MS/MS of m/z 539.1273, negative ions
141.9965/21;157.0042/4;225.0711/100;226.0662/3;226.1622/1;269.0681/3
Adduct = [2M-H]-
Formula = C11H14N2O4S
Fragments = 141.9965 C5H4NO2S-
Smiles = O=C(O)C1CCCN(S(=O)(=O)c2cccnc2)C1
Instrument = Bruker timsTOF Pro 2
Collision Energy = 60 eV
Ccs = 213.3
